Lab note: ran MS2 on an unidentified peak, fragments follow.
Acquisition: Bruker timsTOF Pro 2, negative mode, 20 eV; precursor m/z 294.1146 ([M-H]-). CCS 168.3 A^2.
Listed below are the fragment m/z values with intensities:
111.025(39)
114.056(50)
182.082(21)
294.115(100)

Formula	C15H18FNO4
Smiles	O=C(O)C1CCN(C(=O)CCCOc2ccc(F)cc2)C1
